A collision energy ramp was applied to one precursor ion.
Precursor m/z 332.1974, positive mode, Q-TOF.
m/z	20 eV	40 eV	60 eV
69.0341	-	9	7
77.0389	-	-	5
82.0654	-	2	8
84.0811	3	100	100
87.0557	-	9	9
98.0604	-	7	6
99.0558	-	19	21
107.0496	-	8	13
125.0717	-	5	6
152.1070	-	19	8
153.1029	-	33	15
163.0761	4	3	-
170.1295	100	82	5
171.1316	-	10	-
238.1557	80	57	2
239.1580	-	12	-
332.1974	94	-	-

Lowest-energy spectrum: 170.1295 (C8H16N3O+) on top. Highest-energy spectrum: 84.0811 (C5H10N+) on top.
Adduct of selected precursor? [M+H]+. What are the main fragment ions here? 238.1557 C12H20N3O2+, 170.1295 C8H16N3O+, 153.1029 C8H13N2O+, 152.1070 C9H14NO+, 107.0496 C7H7O+, 99.0558 C4H7N2O+, 84.0811 C5H10N+. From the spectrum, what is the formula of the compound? C18H25N3O3. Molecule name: 1-[1-(4-phenoxybutanoyl)piperidin-3-yl]imidazolidin-2-one. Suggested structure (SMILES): O=C(CCCOc1ccccc1)N1CCCC(N2CCNC2=O)C1.
